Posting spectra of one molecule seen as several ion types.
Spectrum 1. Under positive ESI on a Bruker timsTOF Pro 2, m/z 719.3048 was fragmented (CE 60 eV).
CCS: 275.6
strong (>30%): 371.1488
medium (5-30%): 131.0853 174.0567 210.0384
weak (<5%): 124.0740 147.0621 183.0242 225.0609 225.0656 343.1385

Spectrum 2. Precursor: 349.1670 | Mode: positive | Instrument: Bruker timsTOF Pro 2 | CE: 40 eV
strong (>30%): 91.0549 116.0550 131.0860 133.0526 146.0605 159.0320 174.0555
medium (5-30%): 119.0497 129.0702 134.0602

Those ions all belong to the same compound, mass 348.1578 from 719.3048 as [2M+Na]+; 348.1597 from 349.1670 as [M+H]+.
Identify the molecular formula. C20H20N4O2. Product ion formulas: from the [M+H]+ precursor, 146.0605 C9H8NO+, 133.0526 C6H5N4+, 131.0860 C10H11+, 129.0702 C10H9+, 91.0549 C7H7+. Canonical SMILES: c1(-n2cc(C(=O)N3CCC3Cc3ccccc3)nn2)cccc(OC)c1.
